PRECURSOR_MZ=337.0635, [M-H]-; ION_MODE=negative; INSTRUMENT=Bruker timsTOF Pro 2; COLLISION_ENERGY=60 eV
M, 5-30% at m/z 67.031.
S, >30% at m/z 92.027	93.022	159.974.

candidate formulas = C11H11FN8O2S (-0.6 ppm), C15H16Cl2N4O (+2.0 ppm), C12H20FN2O2PS2 (+5.9 ppm), C11H8F2N8O3 (+6.0 ppm), C9H14F4N2O7 (-8.7 ppm); 110 CHNOPSFCl formulas within 10 ppm
formula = C15H16Cl2N4O
precursor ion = C15H15Cl2N4O-
groups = amide, aniline nitrogen, benzene ring, piperidine, pyrazole, aryl chloride
smiles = O=C(NC1CCCN(c2ccc(Cl)cc2Cl)C1)c1cc[nH]n1
name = N-[1-(2,4-dichlorophenyl)piperidin-3-yl]-1H-pyrazole-3-carboxamide
